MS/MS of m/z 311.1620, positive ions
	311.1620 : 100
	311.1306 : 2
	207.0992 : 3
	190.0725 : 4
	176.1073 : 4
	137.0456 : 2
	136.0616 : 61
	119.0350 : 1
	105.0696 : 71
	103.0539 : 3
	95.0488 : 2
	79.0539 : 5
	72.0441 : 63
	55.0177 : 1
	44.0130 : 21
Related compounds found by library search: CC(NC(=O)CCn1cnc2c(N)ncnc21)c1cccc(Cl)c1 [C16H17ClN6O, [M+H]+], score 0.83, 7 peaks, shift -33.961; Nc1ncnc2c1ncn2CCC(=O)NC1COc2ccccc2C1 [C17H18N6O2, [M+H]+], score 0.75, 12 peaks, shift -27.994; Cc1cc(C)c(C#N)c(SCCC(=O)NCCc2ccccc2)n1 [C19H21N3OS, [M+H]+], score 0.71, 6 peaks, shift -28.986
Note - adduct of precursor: [M+H]+
Formula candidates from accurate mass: C13H27FN2OS2 (-0.5 ppm), C16H18N6O (+1.7 ppm), C12H26N2O5S (-4.9 ppm); 17 CHNOPSFCl formulas within 5 ppm
Which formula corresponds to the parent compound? C16H18N6O
Proposed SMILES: CC(NC(=O)CCn1cnc2c(N)ncnc21)c1ccccc1
MS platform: Orbitrap ID-X
Which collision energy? merged NCE 20/45/60
